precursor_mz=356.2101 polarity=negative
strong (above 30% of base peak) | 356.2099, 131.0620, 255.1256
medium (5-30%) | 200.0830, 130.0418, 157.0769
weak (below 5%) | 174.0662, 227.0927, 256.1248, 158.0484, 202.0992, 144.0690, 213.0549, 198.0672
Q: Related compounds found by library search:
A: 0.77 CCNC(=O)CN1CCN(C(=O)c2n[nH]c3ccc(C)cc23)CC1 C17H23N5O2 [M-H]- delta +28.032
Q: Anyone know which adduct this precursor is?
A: [M-H]-
Q: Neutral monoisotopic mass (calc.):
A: 357.2165
Q: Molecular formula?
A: C19H27N5O2
Q: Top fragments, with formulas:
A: 255.1256 C14H15N4O-, 227.0927 C12H11N4O-, 200.0830 C11H10N3O-, 174.0662 C9H8N3O-, 131.0620 C8H7N2-, 130.0418 C7H4N3-
Q: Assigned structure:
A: CCN(CC)C(=O)CN1CCN(C(=O)c2n[nH]c3ccc(C)cc23)CC1
Q: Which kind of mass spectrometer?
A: Bruker timsTOF Pro 2
Q: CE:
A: 40 eV
Q: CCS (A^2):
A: 198.5
